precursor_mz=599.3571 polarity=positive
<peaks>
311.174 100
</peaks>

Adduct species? [2M+Na]+
Molecular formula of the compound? C17H24N2O2
Which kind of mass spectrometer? Bruker timsTOF Pro 2
Which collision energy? 40 eV
CCS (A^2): 249.3
